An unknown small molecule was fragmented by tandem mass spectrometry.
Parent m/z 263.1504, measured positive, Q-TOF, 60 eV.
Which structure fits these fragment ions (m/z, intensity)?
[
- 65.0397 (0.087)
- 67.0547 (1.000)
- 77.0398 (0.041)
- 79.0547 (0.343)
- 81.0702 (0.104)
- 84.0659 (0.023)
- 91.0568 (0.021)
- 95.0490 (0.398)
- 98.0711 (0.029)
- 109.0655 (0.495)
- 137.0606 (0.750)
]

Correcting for [M+H]+, the parent compound comes out at 263.1504 - 1.0073 = 262.1431 Da.
Within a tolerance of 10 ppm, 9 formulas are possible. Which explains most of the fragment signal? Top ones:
C13H18N4O2 +0.6 ppm, 99%
C10H19FN4O3 -3.8 ppm, 99%
C8H19ClN8 +3.8 ppm, 82%
C11H23N2O3P -5.7 ppm, 75%
Tie-break: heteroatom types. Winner C13H18N4O2 (+0.6 ppm, RDBE 7); runner-up C10H19FN4O3 needs more element kinds.
Identify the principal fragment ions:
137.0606 C8H9O2+, loss of C5H10N4
109.0655 C7H9O+, loss of C6H10N4O
95.0490 C6H7O+, loss of C7H12N4O
79.0547 C6H7+, loss of C7H12N4O2
67.0547 C5H7+, loss of C8H12N4O2
Fragment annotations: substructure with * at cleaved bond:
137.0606 *C(=O)c1c(C)oc(C)c1C
109.0655 *c1c(C)oc(C)c1C
Everything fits CCn1cnnc1CNC(=O)c1c(C)oc(C)c1C, a C13H18N4O2 molecule.
